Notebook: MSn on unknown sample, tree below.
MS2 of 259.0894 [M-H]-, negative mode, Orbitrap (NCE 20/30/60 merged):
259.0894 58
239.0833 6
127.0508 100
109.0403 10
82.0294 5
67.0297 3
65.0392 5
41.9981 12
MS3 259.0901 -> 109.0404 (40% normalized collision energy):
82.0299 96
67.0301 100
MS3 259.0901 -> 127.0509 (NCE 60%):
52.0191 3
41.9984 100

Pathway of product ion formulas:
C11H13F2N2O3- -(C6H8F2O2)-> C5H5N2O-
C11H13F2N2O3- -(C6H6F2O)-> C5H7N2O2-
FORMULA: C11H14F2N2O3
SMILES: O=C1CCC(NC(=O)C2CCC(F)(F)C2)C(=O)N1
